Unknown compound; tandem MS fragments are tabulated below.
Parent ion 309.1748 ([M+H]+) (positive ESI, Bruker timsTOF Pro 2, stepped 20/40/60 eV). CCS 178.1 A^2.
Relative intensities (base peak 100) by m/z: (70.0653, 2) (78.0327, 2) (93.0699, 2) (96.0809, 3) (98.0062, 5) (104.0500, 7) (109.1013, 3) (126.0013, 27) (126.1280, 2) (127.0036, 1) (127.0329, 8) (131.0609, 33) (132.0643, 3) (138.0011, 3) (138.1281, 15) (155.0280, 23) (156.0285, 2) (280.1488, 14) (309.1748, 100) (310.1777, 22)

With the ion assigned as [M+H]+, the free molecule has mass 309.1748 - 1.0073 = 308.1675.
There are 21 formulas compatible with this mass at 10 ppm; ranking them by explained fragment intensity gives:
C15H24N4OS +1.4 ppm, 83%
C14H26ClFN2O2 +2.7 ppm, 39%
C15H21FN4O2 +8.7 ppm, 39%
C20H21FN2 -4.4 ppm, 38%
C17H25ClN2O +6.4 ppm, 38%
Only C15H24N4OS explains m/z 126.0013, assigning it to C5H4NOS+; C15H21FN4O2 does not.
The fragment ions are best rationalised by C15H24N4OS (delta +1.4 ppm, RDBE 6).
Formulas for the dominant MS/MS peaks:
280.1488 C14H22N3OS+, loss of CH3N
155.0280 C6H7N2OS+, loss of C9H18N2
138.1281 C9H16N+, loss of C6H9N3OS
127.0329 C5H7N2S+, loss of C10H18N2O
126.0013 C5H4NOS+, loss of C10H21N3
104.0500 C7H6N+, loss of C8H19N3OS
98.0062 C4H4NS+, loss of C11H21N3O
Q: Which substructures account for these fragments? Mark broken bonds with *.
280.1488 *Cc1nc(C(=O)N2CC3(CCNCC3)CC2C)cs1
155.0280 *C(=O)c1csc(CCN)n1
138.1281 *CC1(CC(*)C)CCNCC1
127.0329 *c1csc(CCN)n1
Identity: 2-(4-{3-methyl-2,8-diazaspiro[4.5]decane-2-carbonyl}-1,3-thiazol-2-yl)ethan-1-amine, C15H24N4OS, structure CC1CC2(CCNCC2)CN1C(=O)c1csc(CCN)n1.
Stereoisomers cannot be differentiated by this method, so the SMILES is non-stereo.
